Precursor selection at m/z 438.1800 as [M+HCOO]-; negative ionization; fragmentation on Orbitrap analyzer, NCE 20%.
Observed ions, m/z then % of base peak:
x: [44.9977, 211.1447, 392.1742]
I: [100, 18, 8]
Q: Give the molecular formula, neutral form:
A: C20H28ClN3O3
Q: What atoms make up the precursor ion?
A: C21H29ClN3O5-
Q: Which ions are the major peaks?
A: 392.1742 C20H27ClN3O3-; 211.1447 C11H19N2O2-
Q: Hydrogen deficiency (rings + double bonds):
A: 8
Q: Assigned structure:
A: CC(=O)N1CCN(C(=O)NCCc2ccc(Cl)cc2)CCC12CCOCC2
